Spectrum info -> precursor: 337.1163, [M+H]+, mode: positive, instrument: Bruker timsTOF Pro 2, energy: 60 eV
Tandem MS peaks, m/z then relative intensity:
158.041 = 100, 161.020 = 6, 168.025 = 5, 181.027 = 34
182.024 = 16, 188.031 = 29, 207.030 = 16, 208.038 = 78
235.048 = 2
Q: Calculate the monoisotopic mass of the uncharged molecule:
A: 336.1086
Q: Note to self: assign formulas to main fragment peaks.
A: 208.038 C11H5F3N+, 168.025 C11H3FN+
Q: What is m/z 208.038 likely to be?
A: C11H5F3N+
Q: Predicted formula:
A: C17H15F3N2O2
Q: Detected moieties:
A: amide; benzene ring; pyridine; aryl fluoride
Q: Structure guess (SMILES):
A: O=C(NC1CCOCC1)c1ccc(-c2ccc(F)c(F)c2F)cn1
